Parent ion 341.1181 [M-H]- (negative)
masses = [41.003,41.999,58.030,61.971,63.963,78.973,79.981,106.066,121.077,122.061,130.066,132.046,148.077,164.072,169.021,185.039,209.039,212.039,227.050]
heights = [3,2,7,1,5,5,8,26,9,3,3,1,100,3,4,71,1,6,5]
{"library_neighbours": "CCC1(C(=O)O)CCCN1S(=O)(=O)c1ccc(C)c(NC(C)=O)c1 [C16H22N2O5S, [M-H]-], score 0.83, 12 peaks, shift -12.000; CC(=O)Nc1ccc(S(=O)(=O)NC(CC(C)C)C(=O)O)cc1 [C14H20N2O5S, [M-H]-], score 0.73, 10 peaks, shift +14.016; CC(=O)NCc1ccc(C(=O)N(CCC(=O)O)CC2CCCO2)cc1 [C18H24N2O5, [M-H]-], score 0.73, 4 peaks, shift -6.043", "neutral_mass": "342.1249", "formula": "C15H22N2O5S", "precursor_ion": "C15H21N2O5S-", "fragments": "185.039 C7H9N2O2S-, 148.077 C9H10NO-, 106.066 C7H8N-, 79.981 H2NO2S-, 58.030 C2H4NO-", "smiles": "CC(=O)Nc1cc(S(=O)(=O)NC(CC(C)C)C(=O)O)ccc1C", "instrument": "Orbitrap ID-X", "collision_energy": "NCE 60"}
